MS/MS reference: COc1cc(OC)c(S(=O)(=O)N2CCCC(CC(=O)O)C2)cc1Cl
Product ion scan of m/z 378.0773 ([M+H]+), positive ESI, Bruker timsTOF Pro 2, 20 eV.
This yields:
234.9830:100 360.0673:55 378.0774:12 187.0161:8 126.0926:5 171.0218:5 143.0266:3
